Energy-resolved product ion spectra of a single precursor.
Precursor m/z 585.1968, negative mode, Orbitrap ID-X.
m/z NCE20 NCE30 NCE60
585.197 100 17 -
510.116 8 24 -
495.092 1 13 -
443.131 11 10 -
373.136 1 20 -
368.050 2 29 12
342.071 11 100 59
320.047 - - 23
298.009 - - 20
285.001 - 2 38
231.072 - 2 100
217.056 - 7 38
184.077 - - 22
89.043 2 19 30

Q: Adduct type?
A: [M-H]-
Q: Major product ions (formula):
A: 495.092 C29H20ClN2O2S-, 342.071 C19H17ClNOS-, 89.043 C4H9S-
Q: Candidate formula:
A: C34H35ClN2O3S
Q: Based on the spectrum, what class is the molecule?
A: Organoheterocyclic compounds / Quinolines and derivatives
Q: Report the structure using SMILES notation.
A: CC(C)(C)Sc1c(CC(C)(C)C(=O)O)n(Cc2ccc(Cl)cc2)c2ccc(OCc3ccc4ccccc4n3)cc12
Q: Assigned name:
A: Quiflapon
